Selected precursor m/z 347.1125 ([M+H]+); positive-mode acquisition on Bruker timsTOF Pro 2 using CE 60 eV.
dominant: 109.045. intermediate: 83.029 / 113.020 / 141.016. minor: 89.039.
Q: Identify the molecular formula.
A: C17H13F3N4O
Q: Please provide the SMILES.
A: Cc1c(NC(=O)c2ccc(F)cc2F)nnn1Cc1ccccc1F
